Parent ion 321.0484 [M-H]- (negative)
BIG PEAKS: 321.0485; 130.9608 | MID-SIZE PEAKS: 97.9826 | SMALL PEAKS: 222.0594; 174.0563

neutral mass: 322.0558
formula: C13H14N4O2S2
name: 3-[(5-amino-1,3,4-thiadiazol-2-yl)sulfanyl]-1-(2-methoxyphenyl)pyrrolidin-2-one
smiles: c1(SC2CCN(c3ccccc3OC)C2=O)nnc(N)s1
instrument: Bruker timsTOF Pro 2
collision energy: 20 eV
ccs: 174.7
